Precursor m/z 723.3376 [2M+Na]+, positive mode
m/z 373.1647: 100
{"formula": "C20H22N4O2", "fragments": "373.1647 C20H22N4NaO2+", "instrument": "Bruker timsTOF Pro 2", "collision_energy": "40 eV", "ccs": "279.4"}
